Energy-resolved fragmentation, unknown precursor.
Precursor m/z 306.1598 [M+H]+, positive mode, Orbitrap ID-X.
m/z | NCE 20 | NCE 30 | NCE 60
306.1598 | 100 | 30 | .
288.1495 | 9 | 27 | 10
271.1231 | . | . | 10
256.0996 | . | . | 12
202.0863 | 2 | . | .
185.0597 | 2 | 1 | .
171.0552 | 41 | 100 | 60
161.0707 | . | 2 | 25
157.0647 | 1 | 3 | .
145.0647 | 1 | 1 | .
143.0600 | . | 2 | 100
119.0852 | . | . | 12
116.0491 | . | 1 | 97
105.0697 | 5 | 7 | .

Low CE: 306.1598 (C19H20N3O+) most intense. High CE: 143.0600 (C9H7N2+) most intense.
{"fragments": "288.1495 C19H18N3+, 256.0996 C18H12N2+, 171.0552 C10H7N2O+, 143.0600 C9H7N2+, 119.0852 C9H11+, 116.0491 C8H6N+", "formula": "C19H19N3O", "smiles": "Cc1cc(C)c(NC(=O)c2cc3ccccc3nc2N)c(C)c1"}
